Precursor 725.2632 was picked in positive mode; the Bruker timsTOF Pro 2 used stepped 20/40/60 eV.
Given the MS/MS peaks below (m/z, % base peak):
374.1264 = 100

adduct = [2M+Na]+
neutral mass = 351.1372
formula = C23H17N3O
fragments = 374.1264 C23H17N3NaO+
